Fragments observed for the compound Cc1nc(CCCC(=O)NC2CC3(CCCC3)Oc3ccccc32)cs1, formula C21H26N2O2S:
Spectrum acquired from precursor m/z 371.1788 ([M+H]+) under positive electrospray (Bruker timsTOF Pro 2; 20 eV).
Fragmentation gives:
(107.050, 0.03)
(168.048, 0.08)
(185.075, 0.15)
(187.113, 1.00)
(371.180, 0.31)
Ion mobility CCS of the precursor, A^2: 196.0
